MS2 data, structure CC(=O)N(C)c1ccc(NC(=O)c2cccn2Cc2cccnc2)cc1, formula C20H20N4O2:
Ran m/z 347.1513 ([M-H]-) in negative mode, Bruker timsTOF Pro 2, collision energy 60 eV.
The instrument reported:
>30%: 130.0660 [C9H8N-], 155.0615 [C10H7N2-], 157.0777 [C10H9N2-]
5-30%: 78.0349 [C5H4N-], 104.0385 [C6H4N2-], 129.0582 [C9H7N-], 133.0404, 224.0461
